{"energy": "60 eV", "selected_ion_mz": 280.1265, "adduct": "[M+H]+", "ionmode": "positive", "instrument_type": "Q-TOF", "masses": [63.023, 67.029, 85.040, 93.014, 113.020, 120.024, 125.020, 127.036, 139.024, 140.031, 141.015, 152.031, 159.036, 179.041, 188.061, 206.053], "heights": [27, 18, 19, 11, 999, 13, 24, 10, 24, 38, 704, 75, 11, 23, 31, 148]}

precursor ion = C14H16F2N3O+
fragments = 206.053 C10H6F2N3+, 141.015 C7H3F2O+, 113.020 C6H3F2+
formula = C14H15F2N3O
groups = amide, benzene ring, imidazole, aryl fluoride
smiles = CC(C)Cn1ccnc1NC(=O)c1cc(F)ccc1F
